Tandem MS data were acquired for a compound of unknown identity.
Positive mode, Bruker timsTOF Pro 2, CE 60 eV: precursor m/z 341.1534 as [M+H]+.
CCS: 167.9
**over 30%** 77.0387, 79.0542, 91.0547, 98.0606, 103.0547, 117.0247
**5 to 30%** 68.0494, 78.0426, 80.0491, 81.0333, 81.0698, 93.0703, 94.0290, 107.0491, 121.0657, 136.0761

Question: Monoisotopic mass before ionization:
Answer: 340.1457
Question: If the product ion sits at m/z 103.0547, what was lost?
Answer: C8H18N2O4S
Question: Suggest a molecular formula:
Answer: C16H24N2O4S
Question: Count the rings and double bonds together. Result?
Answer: 6
Question: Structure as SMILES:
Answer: O=S(=O)(N1CCCC1c1ccco1)N1CCOC2CCCCC21
